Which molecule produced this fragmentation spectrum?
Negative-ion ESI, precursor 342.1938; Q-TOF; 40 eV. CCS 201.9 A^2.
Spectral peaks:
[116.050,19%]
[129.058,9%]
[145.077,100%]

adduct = [M-H]-
formula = C18H25N5O2
smiles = c1c(CNC(=O)NC2CCN(CC(=O)NC)CC2)[nH]c2ccccc12
